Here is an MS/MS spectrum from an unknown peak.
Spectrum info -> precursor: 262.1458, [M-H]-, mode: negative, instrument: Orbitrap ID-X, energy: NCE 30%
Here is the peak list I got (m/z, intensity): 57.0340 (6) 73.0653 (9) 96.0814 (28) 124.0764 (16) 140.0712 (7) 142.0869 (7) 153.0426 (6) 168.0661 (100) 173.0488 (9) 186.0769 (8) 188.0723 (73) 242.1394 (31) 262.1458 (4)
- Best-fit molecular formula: C12H22FNO4
- SMILES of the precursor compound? CN(C(=O)OC(C)(C)C)C(CC(C)(C)F)C(=O)O
